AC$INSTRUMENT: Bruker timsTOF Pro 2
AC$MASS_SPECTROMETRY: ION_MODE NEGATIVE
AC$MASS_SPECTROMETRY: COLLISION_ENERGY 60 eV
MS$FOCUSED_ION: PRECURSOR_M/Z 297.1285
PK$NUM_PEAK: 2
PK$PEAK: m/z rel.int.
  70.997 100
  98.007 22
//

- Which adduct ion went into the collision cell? [M-H]-
- Monoisotopic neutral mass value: 298.1351
- Formulas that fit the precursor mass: C14H22N2O3S (+2.2 ppm), C17H18F4 (+4.4 ppm), C8H23N6O2PS (+5.7 ppm); 31 CHNOPSFCl formulas within 10 ppm
- State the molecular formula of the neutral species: C14H22N2O3S
- Determine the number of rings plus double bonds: 5
- SMILES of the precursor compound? CCOC1CC(CO)(NC(=O)c2scnc2C)C1(C)C
- Name: N-[3-ethoxy-1-(hydroxymethyl)-2,2-dimethylcyclobutyl]-4-methyl-1,3-thiazole-5-carboxamide
